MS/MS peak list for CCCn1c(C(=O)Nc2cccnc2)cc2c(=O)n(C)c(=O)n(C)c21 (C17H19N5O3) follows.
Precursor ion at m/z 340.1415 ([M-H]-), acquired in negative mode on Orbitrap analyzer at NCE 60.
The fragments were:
{163.038, 30; 176.046, 9; 178.061, 100}
